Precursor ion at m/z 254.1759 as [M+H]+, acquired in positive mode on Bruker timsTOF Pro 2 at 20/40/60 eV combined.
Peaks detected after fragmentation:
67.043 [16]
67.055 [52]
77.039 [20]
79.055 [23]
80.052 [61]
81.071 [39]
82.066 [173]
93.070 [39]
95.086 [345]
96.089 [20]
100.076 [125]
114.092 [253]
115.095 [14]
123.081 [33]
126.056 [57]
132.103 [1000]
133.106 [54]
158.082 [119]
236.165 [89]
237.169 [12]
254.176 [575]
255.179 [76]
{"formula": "C14H23NO3", "smiles": "COC1CC(CO)N(C(=O)CC2=CCCCC2)C1"}
